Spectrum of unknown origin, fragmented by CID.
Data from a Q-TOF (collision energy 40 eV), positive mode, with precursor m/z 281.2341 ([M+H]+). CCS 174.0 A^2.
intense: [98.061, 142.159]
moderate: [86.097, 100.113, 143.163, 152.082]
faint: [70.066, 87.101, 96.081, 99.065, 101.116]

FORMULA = C15H28N4O
SMILES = CC(C)CN(Cc1nnc(N2CCCC2)o1)CC(C)C
